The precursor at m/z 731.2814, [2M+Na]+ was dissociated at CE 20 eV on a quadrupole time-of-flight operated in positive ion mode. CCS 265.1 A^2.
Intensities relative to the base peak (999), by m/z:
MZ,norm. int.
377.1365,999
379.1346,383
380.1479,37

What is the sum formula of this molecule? C16H23ClN4O3.
